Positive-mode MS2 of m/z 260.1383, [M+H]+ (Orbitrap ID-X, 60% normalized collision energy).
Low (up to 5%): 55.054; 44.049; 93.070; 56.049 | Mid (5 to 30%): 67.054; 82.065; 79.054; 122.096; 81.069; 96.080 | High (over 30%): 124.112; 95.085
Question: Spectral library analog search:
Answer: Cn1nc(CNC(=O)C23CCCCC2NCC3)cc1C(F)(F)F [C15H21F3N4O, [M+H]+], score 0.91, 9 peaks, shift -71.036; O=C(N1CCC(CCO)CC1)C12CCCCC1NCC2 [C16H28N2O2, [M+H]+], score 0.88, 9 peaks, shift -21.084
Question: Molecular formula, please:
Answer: C14H17N3O2
Question: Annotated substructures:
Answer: secondary amine; pyrrolidine; furan
Question: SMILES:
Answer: c1cc(-c2noc(C34CCCCC3NCC4)n2)co1
